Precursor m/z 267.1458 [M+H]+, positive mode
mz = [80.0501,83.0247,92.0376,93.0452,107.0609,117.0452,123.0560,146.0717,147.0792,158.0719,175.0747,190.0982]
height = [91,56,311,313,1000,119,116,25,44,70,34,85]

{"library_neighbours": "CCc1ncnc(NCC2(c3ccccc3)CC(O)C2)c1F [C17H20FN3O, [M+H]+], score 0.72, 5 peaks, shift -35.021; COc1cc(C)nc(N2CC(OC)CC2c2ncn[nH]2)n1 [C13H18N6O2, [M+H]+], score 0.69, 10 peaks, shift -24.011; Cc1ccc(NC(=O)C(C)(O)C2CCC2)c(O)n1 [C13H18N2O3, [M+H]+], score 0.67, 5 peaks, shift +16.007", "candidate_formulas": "C9H19FN4O4 (-1.9 ppm), C12H18N4O3 (+2.4 ppm), C11H23ClN2O3 (-4.5 ppm), C11H22O7 (+7.4 ppm); 11 CHNOPSFCl formulas within 10 ppm", "formula": "C12H18N4O3", "fragments": "190.0982 C10H12N3O+, 158.0719 C9H8N3+, 123.0560 C6H7N2O+, 107.0609 C6H7N2+, 93.0452 C5H5N2+, 92.0376 C5H4N2+, 83.0247 C3H3N2O+, 80.0501 C5H6N+", "smiles": "COc1cc(C)nc(N2CC(OC)CC2C(N)=O)n1", "name": "(2S,4S)-4-methoxy-1-(4-methoxy-6-methylpyrimidin-2-yl)pyrrolidine-2-carboxamide", "instrument": "Bruker timsTOF Pro 2", "collision_energy": "60 eV"}
